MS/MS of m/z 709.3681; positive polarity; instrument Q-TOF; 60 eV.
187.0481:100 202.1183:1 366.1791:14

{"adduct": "[2M+Na]+", "neutral_mass": "343.1896", "formula": "C19H25N3O3", "fragments": "366.1791 C19H25N3NaO3+; 187.0481 C8H8N2NaO2+", "groups": "urea; benzene ring; pyridine", "smiles": "Cc1ccn(C)c(=O)c1NC(=O)N(C)Cc1cccc(OC(C)C)c1", "name": "1-(1,4-dimethyl-2-oxo-1,2-dihydropyridin-3-yl)-3-methyl-3-{[3-(propan-2-yloxy)phenyl]methyl}urea"}
